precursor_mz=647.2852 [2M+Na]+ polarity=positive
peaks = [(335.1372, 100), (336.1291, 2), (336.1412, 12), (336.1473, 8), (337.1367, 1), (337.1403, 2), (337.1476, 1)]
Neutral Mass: 312.1474
Formula: C18H20N2O3
Precursor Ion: C36H40N4NaO6+
Fragments: 335.1372 C18H20N2NaO3+
Instrument: Bruker timsTOF Pro 2
Collision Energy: 40 eV
Ccs: 272.3
